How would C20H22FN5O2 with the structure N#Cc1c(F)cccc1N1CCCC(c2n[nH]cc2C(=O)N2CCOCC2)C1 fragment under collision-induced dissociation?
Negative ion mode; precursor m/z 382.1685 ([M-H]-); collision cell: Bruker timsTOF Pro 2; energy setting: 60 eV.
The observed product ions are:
135.0369 100
148.0525 32
121.0770 31
108.0319 28
115.0311 22
206.0936 17
133.0388 16
234.1233 11
80.0372 10
162.0675 8
176.0833 7
111.0187 7
